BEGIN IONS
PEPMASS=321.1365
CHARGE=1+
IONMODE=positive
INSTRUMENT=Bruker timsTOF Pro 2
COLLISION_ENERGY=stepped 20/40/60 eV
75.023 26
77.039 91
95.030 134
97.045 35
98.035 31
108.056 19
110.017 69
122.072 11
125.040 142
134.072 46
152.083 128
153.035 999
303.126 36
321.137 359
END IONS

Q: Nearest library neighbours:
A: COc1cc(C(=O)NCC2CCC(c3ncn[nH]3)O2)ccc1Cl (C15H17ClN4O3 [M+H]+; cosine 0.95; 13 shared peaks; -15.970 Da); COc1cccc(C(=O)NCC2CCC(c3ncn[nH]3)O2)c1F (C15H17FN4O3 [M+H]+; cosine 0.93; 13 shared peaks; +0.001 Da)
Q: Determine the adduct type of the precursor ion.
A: [M+H]+
Q: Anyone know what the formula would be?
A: C15H17FN4O3
Q: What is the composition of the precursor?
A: C15H18FN4O3+
Q: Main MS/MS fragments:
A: 303.126 C15H16FN4O2+, 153.035 C8H6FO2+, 125.040 C7H6FO+, 98.035 C3H4N3O+, 97.045 C6H6F+, 95.030 C6H4F+, 77.039 C6H5+
Q: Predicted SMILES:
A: COc1ccc(C(=O)NCC2CCC(c3ncn[nH]3)O2)cc1F
Q: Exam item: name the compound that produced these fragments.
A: 3-fluoro-4-methoxy-N-{[(2R,5S)-5-(1H-1,2,4-triazol-5-yl)oxolan-2-yl]methyl}benzamide
